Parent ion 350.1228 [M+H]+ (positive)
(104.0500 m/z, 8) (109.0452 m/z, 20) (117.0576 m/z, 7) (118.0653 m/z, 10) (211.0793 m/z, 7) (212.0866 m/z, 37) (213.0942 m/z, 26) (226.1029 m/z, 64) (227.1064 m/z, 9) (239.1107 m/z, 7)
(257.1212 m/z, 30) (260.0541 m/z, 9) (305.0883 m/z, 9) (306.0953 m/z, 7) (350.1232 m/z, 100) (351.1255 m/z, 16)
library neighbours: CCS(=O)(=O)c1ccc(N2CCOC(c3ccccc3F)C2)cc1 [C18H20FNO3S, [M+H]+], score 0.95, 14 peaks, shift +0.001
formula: C18H20FNO3S
smiles: CCS(=O)(=O)c1ccc(N2CCOC(c3cccc(F)c3)C2)cc1
instrument: Bruker timsTOF Pro 2
collision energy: 20/40/60 eV combined
ccs: 191.0
